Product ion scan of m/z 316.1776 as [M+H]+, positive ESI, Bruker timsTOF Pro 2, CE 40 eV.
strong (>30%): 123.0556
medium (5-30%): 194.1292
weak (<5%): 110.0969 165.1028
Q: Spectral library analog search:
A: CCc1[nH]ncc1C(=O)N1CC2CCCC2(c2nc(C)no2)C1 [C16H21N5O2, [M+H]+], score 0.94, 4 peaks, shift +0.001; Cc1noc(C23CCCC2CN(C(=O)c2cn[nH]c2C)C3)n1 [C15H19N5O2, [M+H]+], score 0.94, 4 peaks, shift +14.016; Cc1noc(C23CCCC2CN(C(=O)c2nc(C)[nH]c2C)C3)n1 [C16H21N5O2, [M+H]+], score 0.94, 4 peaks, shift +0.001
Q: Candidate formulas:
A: C16H21N5O2 (+2.5 ppm), C9H26FN7S2 (+8.9 ppm), C13H22F5N3 (-9.7 ppm); 23 CHNOPSFCl formulas within 10 ppm
Q: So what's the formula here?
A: C16H21N5O2
Q: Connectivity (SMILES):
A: [nH]1nc(C(=O)N2CC3CCCC3(c3nc(C)no3)C2)c(C)c1C
